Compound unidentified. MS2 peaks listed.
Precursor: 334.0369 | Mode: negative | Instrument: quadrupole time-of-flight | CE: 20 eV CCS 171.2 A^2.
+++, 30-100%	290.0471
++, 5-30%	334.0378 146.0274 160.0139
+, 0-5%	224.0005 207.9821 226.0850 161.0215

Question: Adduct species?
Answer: [M-H]-
Question: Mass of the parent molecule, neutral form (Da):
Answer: 335.0439
Question: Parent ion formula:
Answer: C13H11F3NO4S-
Question: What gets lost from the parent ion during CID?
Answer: CO2 (carbon dioxide) to 290.0471
Question: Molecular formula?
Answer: C13H12F3NO4S
Question: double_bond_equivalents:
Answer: 7
Question: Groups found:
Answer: carboxylic acid, sulfonamide, benzene ring, trifluoromethyl
Question: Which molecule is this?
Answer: 3-[(cyclopent-2-en-1-yl)sulfamoyl]-5-(trifluoromethyl)benzoic acid
Question: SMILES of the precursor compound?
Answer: O=C(O)c1cc(C(F)(F)F)cc(S(=O)(=O)NC2C=CCC2)c1
